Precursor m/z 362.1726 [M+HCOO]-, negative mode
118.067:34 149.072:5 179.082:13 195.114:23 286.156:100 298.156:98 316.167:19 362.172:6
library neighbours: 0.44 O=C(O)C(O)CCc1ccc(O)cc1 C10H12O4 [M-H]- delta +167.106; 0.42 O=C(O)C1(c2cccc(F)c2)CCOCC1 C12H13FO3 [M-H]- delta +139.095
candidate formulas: C17H23N3O3 (+1.4 ppm), C14H27ClF3NO (+3.4 ppm), C10H20FN9O2 (+6.3 ppm), C15H22F3N3O (+9.1 ppm); 23 CHNOPSFCl formulas within 10 ppm
formula: C17H23N3O3
precursor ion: C18H24N3O5-
smiles: Cc1onc(C)c1C(C)CNC(=O)NC(CO)c1ccccc1
instrument: Bruker timsTOF Pro 2
collision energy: 20 eV
ccs: 188.2
